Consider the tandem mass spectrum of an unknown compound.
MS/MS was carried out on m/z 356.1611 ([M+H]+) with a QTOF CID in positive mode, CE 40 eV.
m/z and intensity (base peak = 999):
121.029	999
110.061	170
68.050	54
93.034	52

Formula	C19H21N3O4
Groups	amide, benzene ring
Smiles	Cc1cc(CN(C)C(=O)c2ccc(OCc3c(C)noc3C)cc2)no1
